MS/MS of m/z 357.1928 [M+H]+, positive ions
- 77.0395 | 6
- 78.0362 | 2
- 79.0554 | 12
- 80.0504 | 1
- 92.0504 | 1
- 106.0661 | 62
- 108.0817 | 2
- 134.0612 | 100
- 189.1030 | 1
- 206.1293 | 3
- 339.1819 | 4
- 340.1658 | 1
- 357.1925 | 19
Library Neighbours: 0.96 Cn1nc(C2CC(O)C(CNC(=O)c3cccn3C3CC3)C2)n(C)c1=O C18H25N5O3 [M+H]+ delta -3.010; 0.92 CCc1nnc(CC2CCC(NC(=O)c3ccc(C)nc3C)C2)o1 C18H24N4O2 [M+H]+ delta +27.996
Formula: C19H24N4O3
Fragments: 339.1819 C19H23N4O2+, 206.1293 C11H16N3O+, 134.0612 C8H8NO+, 106.0661 C7H8N+, 79.0554 C6H7+, 77.0395 C6H5+
Groups: amide, alcohol
Smiles: O=C(NCC1CC(c2nc(C3CC3)no2)CC1O)c1cccn1C1CC1
Instrument: Bruker timsTOF Pro 2
Collision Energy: stepped 20/40/60 eV
Ccs: 194.0
